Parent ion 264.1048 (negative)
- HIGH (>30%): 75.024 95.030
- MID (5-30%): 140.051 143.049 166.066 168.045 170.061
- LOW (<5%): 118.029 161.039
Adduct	[M-H]-
Neutral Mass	265.1114
Candidate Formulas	C14H16FNO3 (+2.5 ppm), C12H18F3NS (+3.3 ppm), C9H19N3O4S (+9.2 ppm); 16 CHNOPSFCl formulas within 10 ppm
Formula	C14H16FNO3
Precursor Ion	C14H15FNO3-
Smiles	CCN(CC(=O)O)C(=O)C1(c2ccccc2F)CC1
Instrument	Bruker timsTOF Pro 2
Collision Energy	60 eV
Ccs	226.5
